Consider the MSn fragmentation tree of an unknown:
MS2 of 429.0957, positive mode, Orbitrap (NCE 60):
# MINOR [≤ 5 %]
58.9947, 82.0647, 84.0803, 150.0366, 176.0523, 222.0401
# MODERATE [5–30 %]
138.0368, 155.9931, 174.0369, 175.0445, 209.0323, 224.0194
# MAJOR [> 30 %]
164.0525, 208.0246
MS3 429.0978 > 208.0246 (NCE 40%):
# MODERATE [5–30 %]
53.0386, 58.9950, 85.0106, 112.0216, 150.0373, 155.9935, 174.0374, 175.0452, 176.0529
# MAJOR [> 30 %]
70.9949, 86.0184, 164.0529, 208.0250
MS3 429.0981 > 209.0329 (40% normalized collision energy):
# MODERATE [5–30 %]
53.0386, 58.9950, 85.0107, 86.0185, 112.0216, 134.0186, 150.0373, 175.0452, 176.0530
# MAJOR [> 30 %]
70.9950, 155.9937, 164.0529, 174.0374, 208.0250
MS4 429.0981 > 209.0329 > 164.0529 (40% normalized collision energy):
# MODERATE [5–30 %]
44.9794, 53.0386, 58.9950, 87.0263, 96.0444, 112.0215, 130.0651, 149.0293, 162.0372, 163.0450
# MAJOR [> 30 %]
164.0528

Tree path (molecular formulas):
C18H25N2O4S3+ -(C8H15NO4S)-> C10H10NS2+
C18H25N2O4S3+ -(C8H14NO4S)-> C10H11NS2+ -(CHS)-> C9H10NS+
{"adduct": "[M+H]+", "formula": "C18H24N2O4S3", "smiles": "CCOC(=O)C1CCCN(S(=O)(=O)c2cc(-c3nc(C)c(C)s3)sc2C)C1", "name": "ETHYL 1-{[5-(4,5-DIMETHYL-1,3-THIAZOL-2-YL)-2-METHYLTHIOPHEN-3-YL]SULFONYL}PIPERIDINE-3-CARBOXYLATE"}
